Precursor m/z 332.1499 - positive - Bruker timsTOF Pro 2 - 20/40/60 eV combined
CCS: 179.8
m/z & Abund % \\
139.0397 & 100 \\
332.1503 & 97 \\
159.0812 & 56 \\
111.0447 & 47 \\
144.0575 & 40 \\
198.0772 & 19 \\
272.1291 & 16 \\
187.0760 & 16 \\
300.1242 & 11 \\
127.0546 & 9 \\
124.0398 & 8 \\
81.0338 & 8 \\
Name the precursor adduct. [M+H]+. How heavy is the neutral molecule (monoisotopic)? 331.1420. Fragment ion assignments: 198.0772 C9H12NO4+; 159.0812 C11H11O+; 144.0575 C10H8O+; 139.0397 C7H7O3+; 111.0447 C6H7O2+. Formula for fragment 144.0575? C10H8O+. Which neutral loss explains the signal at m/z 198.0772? C9H10O. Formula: C18H21NO5. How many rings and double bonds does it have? 9. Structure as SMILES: COCc1ccc(C(=O)N2CC(O)CC2c2cccc(OC)c2)o1.
